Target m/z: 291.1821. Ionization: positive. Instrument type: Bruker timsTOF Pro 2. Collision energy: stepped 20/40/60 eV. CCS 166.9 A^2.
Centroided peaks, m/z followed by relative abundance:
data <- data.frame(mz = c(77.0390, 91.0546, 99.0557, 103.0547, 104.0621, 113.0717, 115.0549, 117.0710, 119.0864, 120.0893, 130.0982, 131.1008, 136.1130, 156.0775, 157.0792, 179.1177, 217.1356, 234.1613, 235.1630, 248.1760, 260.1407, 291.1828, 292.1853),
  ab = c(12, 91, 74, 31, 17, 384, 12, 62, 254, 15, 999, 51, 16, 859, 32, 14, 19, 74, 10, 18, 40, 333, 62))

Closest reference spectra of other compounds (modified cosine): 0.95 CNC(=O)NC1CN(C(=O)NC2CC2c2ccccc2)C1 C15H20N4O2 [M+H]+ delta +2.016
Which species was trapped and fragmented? [M+H]+
Elemental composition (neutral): C15H22N4O2
Precursor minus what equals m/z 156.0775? C9H13N
Fingerprint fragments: 91.0546 = benzyl/tropylium
Structure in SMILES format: CNC(=O)NC1CN(C(=O)NCCc2cccc(C)c2)C1
